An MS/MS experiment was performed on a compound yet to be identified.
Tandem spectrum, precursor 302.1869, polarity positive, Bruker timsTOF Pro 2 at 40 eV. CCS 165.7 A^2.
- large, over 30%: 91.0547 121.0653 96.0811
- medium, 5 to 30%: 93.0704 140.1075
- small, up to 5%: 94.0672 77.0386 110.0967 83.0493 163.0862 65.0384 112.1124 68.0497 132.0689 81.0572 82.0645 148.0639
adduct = [M+H]+
formula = C17H23N3O2
groups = methoxy; tertiary amine; benzene ring; piperidine
smiles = COc1ccccc1Cc1noc(CC2CCN(C)CC2)n1
name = 4-({3-[(2-methoxyphenyl)methyl]-1,2,4-oxadiazol-5-yl}methyl)-1-methylpiperidine
